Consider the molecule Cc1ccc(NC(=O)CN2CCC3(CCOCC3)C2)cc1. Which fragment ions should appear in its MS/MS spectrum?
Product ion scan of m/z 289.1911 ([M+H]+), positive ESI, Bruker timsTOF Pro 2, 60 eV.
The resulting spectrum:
154.1232 100
81.0707 41
110.0969 36
79.0553 36
91.0548 19
95.0860 18
96.0813 16
93.0705 15
CCS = 175.9
